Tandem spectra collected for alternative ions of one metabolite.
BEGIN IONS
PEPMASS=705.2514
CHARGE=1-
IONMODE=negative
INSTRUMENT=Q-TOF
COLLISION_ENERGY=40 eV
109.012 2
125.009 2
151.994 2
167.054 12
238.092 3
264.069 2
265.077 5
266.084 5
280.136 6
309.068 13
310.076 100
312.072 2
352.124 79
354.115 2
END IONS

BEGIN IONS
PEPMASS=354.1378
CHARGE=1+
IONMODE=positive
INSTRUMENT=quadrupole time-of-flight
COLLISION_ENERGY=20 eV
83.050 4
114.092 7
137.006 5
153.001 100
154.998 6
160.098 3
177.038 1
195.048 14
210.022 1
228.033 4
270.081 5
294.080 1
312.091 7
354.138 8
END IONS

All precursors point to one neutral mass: 353.1293 from 705.2514 as [2M-H]-; 353.1305 from 354.1378 as [M+H]+.
1. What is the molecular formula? C17H23NO5S
2. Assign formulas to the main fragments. from the [2M-H]- precursor, 310.076 C14H16NO5S-; 280.136 C15H22NO2S-; 266.084 C13H16NO3S-; 167.054 C9H11OS-
3. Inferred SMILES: CC(C)S(=O)c1ccc(C(=O)N(CC(=O)O)C2CCOCC2)cc1
